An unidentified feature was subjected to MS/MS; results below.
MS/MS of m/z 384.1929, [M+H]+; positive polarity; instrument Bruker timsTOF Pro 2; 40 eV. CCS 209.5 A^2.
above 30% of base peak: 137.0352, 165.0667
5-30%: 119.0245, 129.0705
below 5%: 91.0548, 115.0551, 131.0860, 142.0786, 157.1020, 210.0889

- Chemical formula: C21H25N3O4
- Elucidated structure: CCn1cc(NC(=O)C(=O)NC(CC2CCOC2)c2ccccc2)ccc1=O
